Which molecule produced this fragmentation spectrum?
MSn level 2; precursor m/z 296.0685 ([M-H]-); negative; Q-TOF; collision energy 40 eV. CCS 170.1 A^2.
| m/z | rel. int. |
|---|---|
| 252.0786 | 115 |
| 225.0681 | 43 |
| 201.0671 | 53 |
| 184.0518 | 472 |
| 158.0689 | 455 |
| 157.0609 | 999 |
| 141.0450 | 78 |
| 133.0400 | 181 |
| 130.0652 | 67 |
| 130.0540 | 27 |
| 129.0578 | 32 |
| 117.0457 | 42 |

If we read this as [M-H]-, the neutral should be 296.0685 + 1.0073 = 297.0758 Da.
Of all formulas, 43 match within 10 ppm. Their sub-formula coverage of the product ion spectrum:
C12H12FN3O5 -1.1 ppm, 100%
C15H11N3O4 +2.8 ppm, 100%
C10H12ClN7O2 +5.6 ppm, 100%
Result: C15H11N3O4 (+2.8 ppm, RDBE 12). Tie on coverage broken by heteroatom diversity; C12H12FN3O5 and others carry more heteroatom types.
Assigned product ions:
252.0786 C14H10N3O2-, loss of carbon dioxide (CO2)
184.0518 C10H6N3O-, loss of C5H4O3
141.0450 C9H5N2-, loss of C6H5NO4
Observed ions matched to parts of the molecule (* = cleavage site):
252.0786 *c1ccn(-c2ccc(NC(=O)c3ccoc3)cc2)n1
141.0450 *c1ccc(-n2ccc(*)n2)cc1
With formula C15H11N3O4, the structure that explains the spectrum is o1ccc(C(=O)Nc2ccc(-n3ccc(C(=O)O)n3)cc2)c1.
